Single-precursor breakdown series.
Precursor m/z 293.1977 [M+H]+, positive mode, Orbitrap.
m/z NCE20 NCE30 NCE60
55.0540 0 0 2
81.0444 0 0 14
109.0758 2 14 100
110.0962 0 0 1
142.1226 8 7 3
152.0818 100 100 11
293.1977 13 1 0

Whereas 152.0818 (C7H10N3O+) is the most intense fragment under gentle conditions, 109.0758 (C6H9N2+) prevails under harsh ones.
Question: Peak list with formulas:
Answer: 152.0818 C7H10N3O+; 109.0758 C6H9N2+; 81.0444 C4H5N2+
Question: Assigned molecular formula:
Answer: C15H24N4O2
Question: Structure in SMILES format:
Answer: CCn1ccnc1CNC(=O)N1CC(C)(C)C2COCC21
